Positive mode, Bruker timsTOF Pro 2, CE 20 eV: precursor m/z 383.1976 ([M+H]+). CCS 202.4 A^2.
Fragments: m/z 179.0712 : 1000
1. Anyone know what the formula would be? C22H26N2O4
2. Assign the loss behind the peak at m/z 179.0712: C12H16N2O
3. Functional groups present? amide, methoxy, secondary amine, benzene ring
4. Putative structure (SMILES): COc1cc(CNCc2cccc(NC(=O)C3CCC3)c2)cc2c1OCCO2
